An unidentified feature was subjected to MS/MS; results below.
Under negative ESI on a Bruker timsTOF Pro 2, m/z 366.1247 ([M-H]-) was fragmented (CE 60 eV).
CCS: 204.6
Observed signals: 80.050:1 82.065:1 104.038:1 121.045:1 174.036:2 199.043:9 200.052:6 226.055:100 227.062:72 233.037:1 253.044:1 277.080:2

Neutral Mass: 367.1332
Formula: C20H18FN3O3
Rdbe: 13
Smiles: O=C1CCCCC(C(=O)Nc2ccc3nc(-c4ccc(F)cc4)oc3c2)N1
Name: N-[2-(4-fluorophenyl)-1,3-benzoxazol-6-yl]-7-oxoazepane-2-carboxamide
